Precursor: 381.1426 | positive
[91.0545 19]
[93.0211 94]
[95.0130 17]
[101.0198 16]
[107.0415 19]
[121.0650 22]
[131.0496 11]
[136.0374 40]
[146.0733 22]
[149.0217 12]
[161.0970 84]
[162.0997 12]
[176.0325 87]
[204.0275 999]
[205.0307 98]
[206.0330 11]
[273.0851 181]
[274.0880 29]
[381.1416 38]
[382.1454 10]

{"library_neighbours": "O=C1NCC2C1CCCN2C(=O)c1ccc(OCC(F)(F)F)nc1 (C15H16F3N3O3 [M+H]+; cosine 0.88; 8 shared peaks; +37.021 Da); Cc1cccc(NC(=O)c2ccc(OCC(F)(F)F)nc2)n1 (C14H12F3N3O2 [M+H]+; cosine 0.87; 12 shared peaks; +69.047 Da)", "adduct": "[M+H]+", "formula": "C19H19F3N2O3", "fragments": "273.0851 C12H12F3N2O2+, 204.0275 C8H5F3NO2+, 93.0211 C5H3NO+", "name": "5-[2-(4-methoxyphenyl)pyrrolidine-1-carbonyl]-2-(2,2,2-trifluoroethoxy)pyridine", "smiles": "c1cc(OC)ccc1C1CCCN1C(=O)c1ccc(OCC(F)(F)F)nc1", "instrument": "Bruker timsTOF Pro 2", "collision_energy": "stepped 20/40/60 eV", "ccs": "190.9"}
